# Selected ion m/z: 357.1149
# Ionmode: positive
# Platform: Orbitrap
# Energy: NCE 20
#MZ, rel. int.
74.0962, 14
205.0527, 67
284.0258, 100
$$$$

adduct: [M+H]+
formula: C15H21ClN4O2S
fragments: 284.0258 C11H11ClN3O2S+; 205.0527 C11H10ClN2+; 74.0962 C4H12N+
rdbe: 7
smiles: CCN(CC)S(=O)(=O)NC(c1ccc(Cl)cc1)c1nccn1C
